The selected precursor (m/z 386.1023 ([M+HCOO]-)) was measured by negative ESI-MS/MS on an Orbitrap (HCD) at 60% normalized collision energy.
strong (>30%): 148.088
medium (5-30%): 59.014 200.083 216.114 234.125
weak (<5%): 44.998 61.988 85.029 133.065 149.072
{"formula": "C14H19N3O5S", "precursor_ion": "C15H20N3O7S-", "fragments": "234.125 C12H16N3O2-, 216.114 C12H14N3O-, 148.088 C8H10N3-, 59.014 C2H3O2-", "diagnostic_ions": "59.014 = acetate or sugar cross-ring ion", "groups": "ester; amide; aniline nitrogen; sulfonamide; benzene ring", "smiles": "CC(=O)OC(C)(C)C(=O)Nc1ccc2c(c1)N(C)S(=O)(=O)N2C"}
